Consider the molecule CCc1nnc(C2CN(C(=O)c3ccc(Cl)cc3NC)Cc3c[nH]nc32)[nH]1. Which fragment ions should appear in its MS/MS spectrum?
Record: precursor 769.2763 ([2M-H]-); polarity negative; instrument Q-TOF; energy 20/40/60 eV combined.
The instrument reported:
Intense: 200.094 384.134 | Moderate: 183.033 188.094
CCS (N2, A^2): 281.5
